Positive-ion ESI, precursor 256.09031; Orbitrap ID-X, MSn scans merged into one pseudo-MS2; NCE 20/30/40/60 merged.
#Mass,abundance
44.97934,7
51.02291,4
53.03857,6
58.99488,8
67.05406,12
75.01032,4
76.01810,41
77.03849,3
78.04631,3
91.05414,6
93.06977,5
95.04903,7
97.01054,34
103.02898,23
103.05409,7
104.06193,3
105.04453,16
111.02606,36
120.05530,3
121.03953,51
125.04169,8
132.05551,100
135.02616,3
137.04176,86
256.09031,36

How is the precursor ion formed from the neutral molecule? [M+H]+. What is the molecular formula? C14H13N3S. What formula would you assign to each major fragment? 137.04176 C8H9S+, 132.05551 C7H6N3+, 76.01810 C5H2N+. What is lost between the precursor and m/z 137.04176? C6H5N3. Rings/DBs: 10. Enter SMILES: N1(c2ccc(C#N)cn2)CCc2sccc2C1C.
